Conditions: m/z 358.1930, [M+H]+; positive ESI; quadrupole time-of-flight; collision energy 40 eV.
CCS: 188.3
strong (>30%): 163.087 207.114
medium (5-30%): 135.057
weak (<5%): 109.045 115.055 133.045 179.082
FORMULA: C20H24FN3O2
SMILES: c1(C2(NC(=O)c3nn(CC)c4c3CC(C)OC4C)CC2)ccccc1F
